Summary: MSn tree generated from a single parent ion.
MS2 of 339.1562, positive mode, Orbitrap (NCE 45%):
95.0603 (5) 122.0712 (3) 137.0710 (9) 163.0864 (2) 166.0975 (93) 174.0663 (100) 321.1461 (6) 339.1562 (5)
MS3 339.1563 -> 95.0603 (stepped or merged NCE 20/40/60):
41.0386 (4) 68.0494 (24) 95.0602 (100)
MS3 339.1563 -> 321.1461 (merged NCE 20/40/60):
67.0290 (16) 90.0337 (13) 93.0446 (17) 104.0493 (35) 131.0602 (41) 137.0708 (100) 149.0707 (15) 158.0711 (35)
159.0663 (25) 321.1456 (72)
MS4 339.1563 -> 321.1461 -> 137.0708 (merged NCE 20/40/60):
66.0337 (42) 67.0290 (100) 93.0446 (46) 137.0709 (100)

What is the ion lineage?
C17H19N6O2+ -(H2O)-> C17H17N6O+
What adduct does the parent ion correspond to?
[M+H]+
Composition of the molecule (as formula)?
C17H18N6O2
What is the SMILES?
n1cnc(N2CCOCC2)cc1C(=O)Nc1ccc2nc(C)[nH]c2c1
